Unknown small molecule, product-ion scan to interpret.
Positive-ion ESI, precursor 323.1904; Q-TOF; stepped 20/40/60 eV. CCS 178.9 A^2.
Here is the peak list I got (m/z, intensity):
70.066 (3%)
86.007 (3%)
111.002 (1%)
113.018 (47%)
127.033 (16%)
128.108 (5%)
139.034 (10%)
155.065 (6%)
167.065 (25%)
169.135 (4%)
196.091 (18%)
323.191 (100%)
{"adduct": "[M+H]+", "precursor_ion": "C16H27N4OS+", "fragments": "196.091 C9H14N3S+; 167.065 C8H11N2S+; 113.018 C4H5N2S+", "formula": "C16H26N4OS", "rdbe": "6", "groups": "amide, secondary amine, aniline nitrogen, piperidine, thiazole", "smiles": "N(C(=O)CCNC1CCN(c2nccs2)CC1)C1CCCC1"}
